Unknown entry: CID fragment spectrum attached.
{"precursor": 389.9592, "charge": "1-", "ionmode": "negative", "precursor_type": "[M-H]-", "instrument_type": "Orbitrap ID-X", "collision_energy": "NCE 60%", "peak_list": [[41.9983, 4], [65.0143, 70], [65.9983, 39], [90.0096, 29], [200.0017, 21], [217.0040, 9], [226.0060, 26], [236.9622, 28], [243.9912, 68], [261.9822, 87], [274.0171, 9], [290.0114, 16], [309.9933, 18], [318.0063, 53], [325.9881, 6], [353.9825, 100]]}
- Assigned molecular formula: C17H8Cl3N3O2
- Molecular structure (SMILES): O=c1[nH]c(C(C#N)=C(O)c2ccc(Cl)cc2Cl)nc2cc(Cl)ccc12
- State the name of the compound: Ciliobrevin D
